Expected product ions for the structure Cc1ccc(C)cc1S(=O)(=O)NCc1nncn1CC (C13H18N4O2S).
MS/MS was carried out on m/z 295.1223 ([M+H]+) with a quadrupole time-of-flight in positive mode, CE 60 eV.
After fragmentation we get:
m/z (Th)	norm. int.	annotation
77.0388	1.000	C6H5+
105.0702	0.733	C8H9+
79.0545	0.643
103.0545	0.511	C8H7+
70.0403	0.280	C2H4N3+
97.0510	0.122	C3H5N4+
110.0718	0.078	C5H8N3+
98.0714	0.062	C4H8N3+
82.0401	0.056	C3H4N3+
91.0542	0.046	C7H7+
132.0673	0.025
115.0546	0.024
117.0566	0.023
130.0662	0.020
Collision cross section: 168.7
